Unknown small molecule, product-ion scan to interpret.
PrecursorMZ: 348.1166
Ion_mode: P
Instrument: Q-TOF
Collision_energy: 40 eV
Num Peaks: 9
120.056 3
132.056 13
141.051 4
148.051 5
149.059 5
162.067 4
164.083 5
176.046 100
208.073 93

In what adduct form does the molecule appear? [M+H]+
So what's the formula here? C17H15F2N3O3
What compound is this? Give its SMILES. COc1c(C(=O)OCCc2ccc(F)c(F)c2)cnc2c1cnn2C
